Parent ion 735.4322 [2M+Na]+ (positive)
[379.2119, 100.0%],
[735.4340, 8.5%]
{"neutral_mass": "356.2212", "formula": "C20H28N4O2", "instrument": "Bruker timsTOF Pro 2", "collision_energy": "stepped 20/40/60 eV", "ccs": "290.4"}
